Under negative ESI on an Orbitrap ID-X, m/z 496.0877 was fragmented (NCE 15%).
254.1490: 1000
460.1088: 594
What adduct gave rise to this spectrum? [M+Cl]-
Which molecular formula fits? C19H25ClFN3O5S
Compound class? Halobenzenes
Proposed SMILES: CCC(C)C(NC(=O)OC(C)(C)C)c1nnc(S(=O)(=O)Cc2c(F)cccc2Cl)o1
